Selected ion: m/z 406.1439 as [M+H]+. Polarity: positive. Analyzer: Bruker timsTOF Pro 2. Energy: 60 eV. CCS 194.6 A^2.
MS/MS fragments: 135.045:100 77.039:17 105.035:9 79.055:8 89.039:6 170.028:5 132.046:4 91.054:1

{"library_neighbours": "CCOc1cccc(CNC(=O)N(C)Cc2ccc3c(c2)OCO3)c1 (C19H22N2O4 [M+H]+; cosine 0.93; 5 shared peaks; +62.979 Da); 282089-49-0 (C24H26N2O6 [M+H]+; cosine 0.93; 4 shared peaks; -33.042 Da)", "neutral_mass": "405.1358", "candidate_formulas": "C13H22F3N3O8 (+1.8 ppm), C19H23N3O5S (+1.9 ppm), C17H26ClFN3O3P (-4.5 ppm); 143 CHNOPSFCl formulas within 10 ppm", "formula": "C19H23N3O5S", "diagnostic_ions": "135.045 = methylenedioxybenzyl or methoxybenzoyl, 77.039 = phenyl", "smiles": "c1cc(CNC(=O)NCc2ccc3c(c2)OCO3)cc(S(=O)(=O)NC(C)C)c1"}
